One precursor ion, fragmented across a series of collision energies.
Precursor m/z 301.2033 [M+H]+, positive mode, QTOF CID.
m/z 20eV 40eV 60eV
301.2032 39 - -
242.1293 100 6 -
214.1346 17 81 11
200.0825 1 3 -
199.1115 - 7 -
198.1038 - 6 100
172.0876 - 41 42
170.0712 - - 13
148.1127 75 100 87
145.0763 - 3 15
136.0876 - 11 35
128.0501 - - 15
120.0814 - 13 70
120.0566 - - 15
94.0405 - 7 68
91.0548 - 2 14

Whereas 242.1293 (C14H16N3O+) is the most intense fragment under gentle conditions, 198.1038 (C12H12N3+) prevails under harsh ones.
FORMULA: C17H24N4O
SMILES: CCN(C)C(C(=O)Nc1cc(C(C)C)n[nH]1)c1ccccc1
